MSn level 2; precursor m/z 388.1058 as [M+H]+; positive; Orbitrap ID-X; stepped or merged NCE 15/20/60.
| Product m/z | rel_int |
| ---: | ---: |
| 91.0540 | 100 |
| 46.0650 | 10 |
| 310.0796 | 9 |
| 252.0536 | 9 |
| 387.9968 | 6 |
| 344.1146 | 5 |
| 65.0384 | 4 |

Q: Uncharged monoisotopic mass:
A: 387.0986
Q: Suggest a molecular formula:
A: C19H18ClN3O4
Q: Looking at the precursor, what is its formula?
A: C19H19ClN3O4+
Q: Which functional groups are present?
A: carbamate; benzene ring; pyridine; piperidine; aryl chloride
Q: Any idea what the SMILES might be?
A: O=C1Nc2nc(Cl)ccc2C2(CCN(C(=O)OCc3ccccc3)CC2)O1
